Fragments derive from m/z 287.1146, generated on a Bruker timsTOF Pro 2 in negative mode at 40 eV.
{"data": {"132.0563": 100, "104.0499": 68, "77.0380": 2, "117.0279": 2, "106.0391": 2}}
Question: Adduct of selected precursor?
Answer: [M-H]-
Question: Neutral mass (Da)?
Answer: 288.1222
Question: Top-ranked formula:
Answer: C14H16N4O3
Question: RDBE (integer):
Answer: 9
Question: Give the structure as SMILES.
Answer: Cc1nn2cccnc2c1C(=O)N1CCC(C)(C(=O)O)C1
